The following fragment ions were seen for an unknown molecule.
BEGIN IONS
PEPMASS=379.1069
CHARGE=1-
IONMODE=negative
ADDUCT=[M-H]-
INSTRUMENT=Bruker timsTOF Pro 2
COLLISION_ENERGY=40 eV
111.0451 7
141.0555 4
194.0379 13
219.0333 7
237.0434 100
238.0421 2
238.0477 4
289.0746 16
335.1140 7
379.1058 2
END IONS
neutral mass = 380.1139
precursor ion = C18H20ClN2O5-
fragments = 289.0746 C15H14ClN2O2-, 237.0434 C11H10ClN2O2-, 219.0333 C11H8ClN2O-, 194.0379 C10H9ClNO-, 111.0451 C6H7O2-
formula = C18H21ClN2O5
rdbe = 9
groups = carboxylic acid, amide, lactam, benzene ring, aryl chloride
smiles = N(C(=O)c1ccc(Cl)c(N2CCCC2=O)c1)C1(CC(=O)O)CCOCC1
